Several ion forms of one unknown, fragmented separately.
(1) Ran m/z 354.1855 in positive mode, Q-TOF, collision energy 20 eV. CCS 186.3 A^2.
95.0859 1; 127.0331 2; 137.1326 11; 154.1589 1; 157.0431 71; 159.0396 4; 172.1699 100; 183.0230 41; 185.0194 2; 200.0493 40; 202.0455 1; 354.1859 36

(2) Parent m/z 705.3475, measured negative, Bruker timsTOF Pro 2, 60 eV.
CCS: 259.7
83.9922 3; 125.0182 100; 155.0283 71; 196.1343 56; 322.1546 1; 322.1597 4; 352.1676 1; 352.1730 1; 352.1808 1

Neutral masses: 353.1782 from 354.1855 as [M+H]+; 353.1774 from 705.3475 as [2M-H]-.
{"formula": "C17H27N3O3S", "fragments": "from the [M+H]+ precursor, 172.1699 C10H22NO+, 157.0431 C6H9N2OS+, 137.1326 C10H17+", "smiles": "CC1CC(C)(C)CC(CO)(NC(=O)Nc2nc3c(s2)COCC3)C1", "name": "1-[1-(hydroxymethyl)-3,3,5-trimethylcyclohexyl]-3-{4H,6H,7H-pyrano[4,3-d][1,3]thiazol-2-yl}urea"}
